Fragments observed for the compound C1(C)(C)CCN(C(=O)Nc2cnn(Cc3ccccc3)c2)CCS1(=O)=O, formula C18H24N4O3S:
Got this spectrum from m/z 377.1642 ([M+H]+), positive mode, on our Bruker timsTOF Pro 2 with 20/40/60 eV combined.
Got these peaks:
above 30% of base peak: 91.055 [C7H7+],377.165 [C18H25N4O3S+],178.090 [C7H16NO2S+]. 5-30%: 122.029 [C3H8NO2S+],200.082 [C11H10N3O+]. below 5%: 104.017 [C3H6NOS+],204.069 [C8H14NO3S+].
Ion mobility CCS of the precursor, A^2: 195.4
